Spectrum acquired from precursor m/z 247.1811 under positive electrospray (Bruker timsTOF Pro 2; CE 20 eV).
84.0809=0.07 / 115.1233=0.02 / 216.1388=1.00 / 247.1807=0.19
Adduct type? [M+H]+. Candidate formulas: C12H23FN2O2 (-2.2 ppm), C15H22N2O (+2.5 ppm), C13H27O2P (-4.2 ppm), C14H27ClO (-5.0 ppm), C8H19FN8 (+8.7 ppm). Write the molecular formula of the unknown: C15H22N2O. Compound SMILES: CNCC1CCCN1C(=O)Cc1cccc(C)c1.
